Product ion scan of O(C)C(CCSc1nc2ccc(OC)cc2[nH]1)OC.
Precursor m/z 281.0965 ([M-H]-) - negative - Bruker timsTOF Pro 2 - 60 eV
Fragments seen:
- intense (above 30% of base peak): 119.0253	162.9975	164.0055
- moderate (5-30%): 77.0142	92.0146	135.0029
- faint (below 5%): 65.9983	130.0175	131.0250	132.0335
CCS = 166.4
